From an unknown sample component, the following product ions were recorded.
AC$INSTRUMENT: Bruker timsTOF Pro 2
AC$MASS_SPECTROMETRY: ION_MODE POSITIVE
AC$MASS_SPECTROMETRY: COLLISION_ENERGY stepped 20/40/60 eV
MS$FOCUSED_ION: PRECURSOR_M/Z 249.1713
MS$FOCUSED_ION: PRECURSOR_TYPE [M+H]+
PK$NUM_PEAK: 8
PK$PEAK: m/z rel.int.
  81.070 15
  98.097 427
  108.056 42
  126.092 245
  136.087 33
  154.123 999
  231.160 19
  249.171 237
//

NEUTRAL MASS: 248.1637
PRECURSOR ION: C13H21N4O+
FRAGMENTS: 154.123 C9H16NO+; 126.092 C7H12NO+; 98.097 C6H12N+
FORMULA: C13H20N4O
RDBE: 6
GROUPS: lactam; aniline nitrogen
SMILES: O=C1CCCCCN1CCCNc1cnccn1
